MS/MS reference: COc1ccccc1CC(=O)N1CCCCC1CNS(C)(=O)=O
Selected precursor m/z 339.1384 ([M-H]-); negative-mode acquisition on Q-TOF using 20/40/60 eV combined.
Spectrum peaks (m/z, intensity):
ions = [(78.9859, 0.05, "CH3O2S-"), (91.9813, 0.07, "CH2NO2S-"), (93.9968, 0.03, "CH4NO2S-"), (191.0859, 1.00, "C7H15N2O2S-"), (339.1387, 0.04, "C16H23N2O4S-")]
